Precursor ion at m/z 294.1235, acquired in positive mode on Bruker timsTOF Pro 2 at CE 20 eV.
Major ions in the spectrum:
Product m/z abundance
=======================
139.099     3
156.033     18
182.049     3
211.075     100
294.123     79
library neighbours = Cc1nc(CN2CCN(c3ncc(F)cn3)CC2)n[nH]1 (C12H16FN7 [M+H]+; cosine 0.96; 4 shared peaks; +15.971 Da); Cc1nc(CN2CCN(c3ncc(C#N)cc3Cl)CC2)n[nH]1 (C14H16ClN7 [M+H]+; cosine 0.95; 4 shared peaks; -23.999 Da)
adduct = [M+H]+
candidate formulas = C12H16ClN7 (+2.2 ppm), C10H15N9S (-3.0 ppm), C12H15F4N3O (+3.7 ppm), C11H17F2N3O4 (-8.5 ppm); 28 CHNOPSFCl formulas within 10 ppm
formula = C12H16ClN7
smiles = Cc1nc(CN2CCN(c3ncc(Cl)cn3)CC2)n[nH]1
